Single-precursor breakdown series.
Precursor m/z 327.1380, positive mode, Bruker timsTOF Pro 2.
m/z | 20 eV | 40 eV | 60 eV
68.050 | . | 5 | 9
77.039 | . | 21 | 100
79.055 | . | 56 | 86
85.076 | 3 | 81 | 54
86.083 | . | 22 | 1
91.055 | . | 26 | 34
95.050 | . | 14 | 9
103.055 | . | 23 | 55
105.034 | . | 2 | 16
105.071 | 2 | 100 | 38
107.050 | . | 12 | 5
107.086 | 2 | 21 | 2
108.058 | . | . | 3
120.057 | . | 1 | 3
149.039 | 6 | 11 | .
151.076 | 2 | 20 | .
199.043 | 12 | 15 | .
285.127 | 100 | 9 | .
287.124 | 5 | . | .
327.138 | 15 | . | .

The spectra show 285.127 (C13H21N2O3S+) as the strongest signal at low energy, with 77.039 (C6H5+) taking its place at high energy.
PRECURSOR_TYPE: [M+H]+
Major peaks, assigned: 285.127 C13H21N2O3S+, 199.043 C9H11O3S+, 107.086 C8H11+, 107.050 C7H7O+, 105.071 C8H9+, 105.034 C7H5O+, 103.055 C8H7+, 95.050 C6H7O+
Molecular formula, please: C15H22N2O4S
Compound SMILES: CCc1ccc(OC)c(S(=O)(=O)N2CCN(C(C)=O)CC2)c1
